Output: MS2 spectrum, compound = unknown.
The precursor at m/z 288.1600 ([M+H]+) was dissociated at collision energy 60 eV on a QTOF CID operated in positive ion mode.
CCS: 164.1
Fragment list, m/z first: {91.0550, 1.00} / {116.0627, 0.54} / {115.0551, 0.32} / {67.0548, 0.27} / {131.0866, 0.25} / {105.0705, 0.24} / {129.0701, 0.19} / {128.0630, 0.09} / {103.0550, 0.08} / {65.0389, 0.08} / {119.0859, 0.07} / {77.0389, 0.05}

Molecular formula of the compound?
C17H21NO3
Give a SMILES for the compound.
Cc1ccccc1CC(CNC(=O)C1CC=CC1)C(=O)O
